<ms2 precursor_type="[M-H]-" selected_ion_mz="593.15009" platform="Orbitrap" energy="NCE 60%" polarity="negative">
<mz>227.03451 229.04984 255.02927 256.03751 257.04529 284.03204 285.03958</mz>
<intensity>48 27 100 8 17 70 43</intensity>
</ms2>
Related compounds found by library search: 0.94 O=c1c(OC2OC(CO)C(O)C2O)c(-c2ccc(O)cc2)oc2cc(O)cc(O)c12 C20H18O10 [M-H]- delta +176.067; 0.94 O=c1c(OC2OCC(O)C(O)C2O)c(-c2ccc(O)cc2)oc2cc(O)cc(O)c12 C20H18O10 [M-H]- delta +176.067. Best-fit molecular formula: C27H30O15. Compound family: Phenylpropanoids and polyketides > Flavonoids > Flavonoid glycosides. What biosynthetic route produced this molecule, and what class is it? Shikimates and Phenylpropanoids; Flavonoids. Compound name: Nicotiflorin. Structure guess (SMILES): CC1OC(OCC2OC(Oc3c(-c4ccc(O)cc4)oc4cc(O)cc(O)c4c3=O)C(O)C(O)C2O)C(O)C(O)C1O. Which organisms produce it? Ginkgo biloba, Camellia sinensis, Prunus avium, Morinda morindoides, among others.
